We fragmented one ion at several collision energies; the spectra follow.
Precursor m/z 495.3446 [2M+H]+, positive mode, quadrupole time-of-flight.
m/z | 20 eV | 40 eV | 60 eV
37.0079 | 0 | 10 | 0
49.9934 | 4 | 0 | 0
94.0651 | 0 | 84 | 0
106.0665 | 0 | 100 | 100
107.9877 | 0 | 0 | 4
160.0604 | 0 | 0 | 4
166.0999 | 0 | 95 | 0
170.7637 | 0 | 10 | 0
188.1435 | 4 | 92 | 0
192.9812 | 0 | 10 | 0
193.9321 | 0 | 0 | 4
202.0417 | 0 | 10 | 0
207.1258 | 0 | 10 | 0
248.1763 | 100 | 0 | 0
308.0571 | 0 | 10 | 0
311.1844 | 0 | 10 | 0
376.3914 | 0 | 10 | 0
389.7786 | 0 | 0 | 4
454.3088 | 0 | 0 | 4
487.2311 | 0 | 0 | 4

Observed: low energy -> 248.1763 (C14H22N3O+) base peak; high energy -> 106.0665 (C7H8N+) base peak.
- Molecular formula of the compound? C14H21N3O
- Propose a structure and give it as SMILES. NC(=O)NCc1ccc(NC2CCCCC2)cc1
